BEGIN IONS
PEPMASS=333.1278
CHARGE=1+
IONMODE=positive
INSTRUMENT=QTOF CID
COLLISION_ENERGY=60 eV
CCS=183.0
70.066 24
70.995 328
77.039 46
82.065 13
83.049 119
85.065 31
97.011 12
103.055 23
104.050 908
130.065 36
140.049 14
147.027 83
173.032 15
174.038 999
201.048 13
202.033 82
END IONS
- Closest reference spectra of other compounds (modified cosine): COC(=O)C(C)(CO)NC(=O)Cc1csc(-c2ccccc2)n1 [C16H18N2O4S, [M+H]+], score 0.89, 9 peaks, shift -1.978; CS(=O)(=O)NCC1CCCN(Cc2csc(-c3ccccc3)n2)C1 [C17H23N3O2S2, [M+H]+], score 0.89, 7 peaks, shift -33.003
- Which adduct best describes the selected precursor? [M+H]+
- Best-fit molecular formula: C17H20N2O3S
- What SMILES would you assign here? COC1CCOCC1NC(=O)Cc1csc(-c2ccccc2)n1
- Identity: rac-N-[(3R,4R)-4-methoxyoxan-3-yl]-2-(2-phenyl-1,3-thiazol-4-yl)acetamide
